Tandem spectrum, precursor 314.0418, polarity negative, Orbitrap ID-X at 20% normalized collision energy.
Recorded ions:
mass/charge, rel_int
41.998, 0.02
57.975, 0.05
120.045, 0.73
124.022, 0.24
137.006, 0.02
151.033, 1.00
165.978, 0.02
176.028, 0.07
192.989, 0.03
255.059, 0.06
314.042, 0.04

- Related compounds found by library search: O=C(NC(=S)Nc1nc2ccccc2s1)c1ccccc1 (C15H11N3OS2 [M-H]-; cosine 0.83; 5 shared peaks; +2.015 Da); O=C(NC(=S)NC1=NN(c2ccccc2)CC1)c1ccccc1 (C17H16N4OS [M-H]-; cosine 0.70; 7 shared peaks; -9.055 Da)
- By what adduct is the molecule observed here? [M-H]-
- Which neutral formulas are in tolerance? C17H14ClNOS (+1.9 ppm), C8H10FN9S2 (+2.0 ppm), C15H13N3OS2 (-2.9 ppm), C13H4F3N7 (+3.3 ppm), C9H9F4N3O5 (+3.9 ppm); 36 CHNOPSFCl formulas within 5 ppm
- Which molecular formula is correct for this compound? C15H13N3OS2
- Major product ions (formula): 151.033 C7H7N2S-, 124.022 C6H6NS-, 120.045 C7H6NO-
- Structure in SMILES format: Cc1sc(NC(=S)NC(=O)c2ccccc2)c(C#N)c1C
- Structure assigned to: N-benzoyl-N'-(3-cyano-4,5-dimethyl-2-thienyl)thiourea
